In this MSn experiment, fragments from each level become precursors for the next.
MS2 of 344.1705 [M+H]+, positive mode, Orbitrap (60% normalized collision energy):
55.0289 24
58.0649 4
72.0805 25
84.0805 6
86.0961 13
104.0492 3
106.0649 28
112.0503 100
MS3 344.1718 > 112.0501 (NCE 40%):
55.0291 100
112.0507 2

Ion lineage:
C17H22N5O3+ -(C13H16N2O2)-> C4H6N3O+
- What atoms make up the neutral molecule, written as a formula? C17H21N5O3
- Give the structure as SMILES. CCN(C(=O)Cn1ncn(C)c1=O)C1CCN(c2ccccc2)C1=O
